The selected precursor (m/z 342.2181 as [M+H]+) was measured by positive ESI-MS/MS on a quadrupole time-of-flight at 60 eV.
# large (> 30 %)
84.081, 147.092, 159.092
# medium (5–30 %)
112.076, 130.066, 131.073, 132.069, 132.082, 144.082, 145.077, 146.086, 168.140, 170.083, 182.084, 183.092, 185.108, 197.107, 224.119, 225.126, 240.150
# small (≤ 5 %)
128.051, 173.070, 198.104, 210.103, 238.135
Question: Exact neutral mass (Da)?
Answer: 341.2103
Question: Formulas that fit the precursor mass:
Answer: C20H27N3O2 (+1.5 ppm), C17H28FN3O3 (-1.9 ppm), C15H28ClN7 (+4.0 ppm), C15H25F2N7 (-9.2 ppm); 29 CHNOPSFCl formulas within 10 ppm
Question: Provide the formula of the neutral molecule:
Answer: C20H27N3O2
Question: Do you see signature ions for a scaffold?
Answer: 84.081 = tetrahydropyridinium (piperidine type)
Question: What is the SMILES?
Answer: Cn1ccc2ccc(NC(=O)C3CCCN(C(=O)C(C)(C)C)C3)cc21
